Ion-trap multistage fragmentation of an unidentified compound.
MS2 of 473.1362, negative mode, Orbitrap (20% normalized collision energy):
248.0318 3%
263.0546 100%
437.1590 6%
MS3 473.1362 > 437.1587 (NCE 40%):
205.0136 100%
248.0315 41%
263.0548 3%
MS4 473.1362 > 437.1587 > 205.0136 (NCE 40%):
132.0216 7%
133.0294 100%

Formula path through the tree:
C25H26ClO7- -(ClH)-> C25H25O7-
{"adduct": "[M+Cl]-", "formula": "C25H26O7", "np_class": "Shikimates and Phenylpropanoids; Lignans", "smiles": "COC(=O)C1(Cc2ccc(O)c(CC=C(C)C)c2)OC(=O)C(OC)=C1c1ccc(O)cc1", "name": "2-O-methylbutyrolactone I", "reported_from": "Aspergillus flavipes"}
